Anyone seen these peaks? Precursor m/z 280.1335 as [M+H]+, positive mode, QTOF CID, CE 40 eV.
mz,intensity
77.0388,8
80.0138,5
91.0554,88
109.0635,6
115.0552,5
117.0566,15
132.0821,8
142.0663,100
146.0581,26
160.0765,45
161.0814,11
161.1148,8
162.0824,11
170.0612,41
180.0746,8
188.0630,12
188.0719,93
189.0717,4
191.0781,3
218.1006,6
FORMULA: C18H17NO2
SMILES: Cc1cccc(N2C(=O)C3C(C2=O)C2C=CC3C23CC3)c1
